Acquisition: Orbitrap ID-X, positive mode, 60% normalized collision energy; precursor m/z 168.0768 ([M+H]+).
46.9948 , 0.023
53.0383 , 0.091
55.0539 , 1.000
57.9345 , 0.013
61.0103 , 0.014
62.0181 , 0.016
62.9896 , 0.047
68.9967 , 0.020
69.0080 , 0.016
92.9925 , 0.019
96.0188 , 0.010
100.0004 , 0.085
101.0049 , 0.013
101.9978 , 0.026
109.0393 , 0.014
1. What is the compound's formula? C7H9N3O2
2. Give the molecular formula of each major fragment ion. 55.0539 C4H7+, 53.0383 C4H5+
3. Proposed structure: O=C(O)c1cn(C2CCC2)nn1
4. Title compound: 1-cyclobutyl-1H-1,2,3-triazole-4-carboxylic acid
